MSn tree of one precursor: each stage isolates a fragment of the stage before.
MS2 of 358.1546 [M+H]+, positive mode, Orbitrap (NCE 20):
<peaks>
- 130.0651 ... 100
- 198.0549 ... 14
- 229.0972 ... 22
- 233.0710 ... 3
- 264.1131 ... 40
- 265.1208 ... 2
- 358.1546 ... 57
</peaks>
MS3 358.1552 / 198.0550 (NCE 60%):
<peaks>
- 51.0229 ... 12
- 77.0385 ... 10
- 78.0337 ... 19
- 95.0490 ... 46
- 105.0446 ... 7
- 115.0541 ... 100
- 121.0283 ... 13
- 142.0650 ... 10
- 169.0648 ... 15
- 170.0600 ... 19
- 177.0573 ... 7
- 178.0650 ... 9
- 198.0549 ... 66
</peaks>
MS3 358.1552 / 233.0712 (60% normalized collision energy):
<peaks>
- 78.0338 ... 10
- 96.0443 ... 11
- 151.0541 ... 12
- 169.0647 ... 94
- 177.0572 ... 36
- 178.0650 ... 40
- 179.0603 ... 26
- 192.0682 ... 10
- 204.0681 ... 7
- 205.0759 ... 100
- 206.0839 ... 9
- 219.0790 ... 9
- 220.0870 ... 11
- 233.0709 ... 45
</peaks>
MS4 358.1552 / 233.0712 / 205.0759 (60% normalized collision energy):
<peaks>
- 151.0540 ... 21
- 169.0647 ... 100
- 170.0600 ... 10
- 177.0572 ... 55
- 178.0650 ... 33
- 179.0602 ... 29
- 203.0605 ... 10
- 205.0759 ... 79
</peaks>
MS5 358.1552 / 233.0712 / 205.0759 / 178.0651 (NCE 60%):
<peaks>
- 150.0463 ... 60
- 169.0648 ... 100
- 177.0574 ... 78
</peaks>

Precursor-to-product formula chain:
C22H20N3O2+, minus C10H12N2 gives C12H8NO2+
C22H20N3O2+, minus C7H11NO gives C15H9N2O+, minus CO gives C14H9N2+, minus CHN gives C13H8N+
formula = C22H19N3O2
smiles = CN(Cc1cc2ccccc2[nH]1)C(=O)c1cnccc1Oc1ccccc1
